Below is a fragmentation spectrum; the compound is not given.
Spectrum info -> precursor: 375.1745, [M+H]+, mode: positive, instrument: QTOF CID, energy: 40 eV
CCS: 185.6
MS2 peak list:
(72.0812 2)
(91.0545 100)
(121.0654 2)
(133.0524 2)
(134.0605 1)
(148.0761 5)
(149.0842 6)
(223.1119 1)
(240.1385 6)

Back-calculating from [M+H]+, 375.1745 - 1.0073 yields a neutral mass of 374.1672 Da.
Mass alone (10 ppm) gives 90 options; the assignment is C20H26N2O3S, error +2.2 ppm, RDBE 9.
Main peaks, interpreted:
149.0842 C9H11NO+, loss of C11H16NO2S
148.0761 C9H10NO+, loss of C11H17NO2S
91.0545 C7H7+, loss of C13H20N2O3S; benzyl/tropylium
Fragment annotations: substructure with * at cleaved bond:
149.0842 *NCC(*)c1ccc(OC)cc1
148.0761 *NCC(*)c1ccc(OC)cc1
91.0545 *Cc1ccccc1
Our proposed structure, COc1ccc(C(CNS(=O)(=O)Cc2ccccc2)N2CCCC2)cc1, matches the formula C20H26N2O3S.
Stereochemical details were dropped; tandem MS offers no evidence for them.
